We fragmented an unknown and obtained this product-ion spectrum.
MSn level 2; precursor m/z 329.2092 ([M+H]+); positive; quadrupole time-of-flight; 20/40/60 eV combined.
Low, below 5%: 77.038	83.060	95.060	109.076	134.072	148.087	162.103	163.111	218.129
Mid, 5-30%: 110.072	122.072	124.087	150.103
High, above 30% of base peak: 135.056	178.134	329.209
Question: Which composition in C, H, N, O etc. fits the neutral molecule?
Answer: C17H24N6O
Question: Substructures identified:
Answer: amide, aniline nitrogen, piperidine, pyrazole
Question: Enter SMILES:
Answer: Cc1cc(N2CCCC(NC(=O)c3cc4n(n3)CCC4)C2)n(C)n1
Question: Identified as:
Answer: N-[1-(1,3-dimethyl-1H-pyrazol-5-yl)piperidin-3-yl]-4H,5H,6H-pyrrolo[1,2-b]pyrazole-2-carboxamide
